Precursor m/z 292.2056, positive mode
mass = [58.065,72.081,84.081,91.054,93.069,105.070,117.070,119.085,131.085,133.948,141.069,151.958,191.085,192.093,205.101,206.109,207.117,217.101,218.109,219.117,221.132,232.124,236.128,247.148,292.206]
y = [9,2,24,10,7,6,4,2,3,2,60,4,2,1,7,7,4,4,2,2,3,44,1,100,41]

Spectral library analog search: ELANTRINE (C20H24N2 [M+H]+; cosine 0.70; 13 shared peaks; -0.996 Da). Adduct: [M+H]+. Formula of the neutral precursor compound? C21H25N. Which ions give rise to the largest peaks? 247.148 C19H19+; 232.124 C18H16+; 206.109 C16H14+; 205.101 C16H13+; 141.069 C11H9+; 105.070 C8H9+; 84.081 C5H10N+; 58.065 C3H8N+. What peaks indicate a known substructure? 58.065 = dimethyliminium. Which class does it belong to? Anthracenes. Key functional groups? tertiary amine; benzene ring. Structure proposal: CN(C)CCC=C1c2ccccc2C(C)(C)c2ccccc21. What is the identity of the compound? Melitracen. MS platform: Orbitrap ID-X. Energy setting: NCE 30.
